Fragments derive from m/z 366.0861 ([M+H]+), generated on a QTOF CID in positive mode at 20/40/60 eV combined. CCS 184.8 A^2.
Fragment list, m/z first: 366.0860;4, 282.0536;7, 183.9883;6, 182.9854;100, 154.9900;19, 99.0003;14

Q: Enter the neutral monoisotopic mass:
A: 365.0778
Q: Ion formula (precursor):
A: C16H17ClN3O5+
Q: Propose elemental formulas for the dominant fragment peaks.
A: 282.0536 C13H13ClNO4+; 182.9854 C8H4ClO3+; 154.9900 C7H4ClO2+; 99.0003 C5H4Cl+
Q: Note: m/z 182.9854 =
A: C8H4ClO3+
Q: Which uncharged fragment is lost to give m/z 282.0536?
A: C3H4N2O
Q: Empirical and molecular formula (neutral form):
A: C16H16ClN3O5
Q: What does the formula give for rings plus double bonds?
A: 10
Q: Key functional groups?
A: amide, methoxy, benzene ring, pyrrolidine, aryl chloride
Q: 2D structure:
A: COC1CC(c2nnc(C)o2)N(C(=O)c2cc(Cl)c3c(c2)OCO3)C1
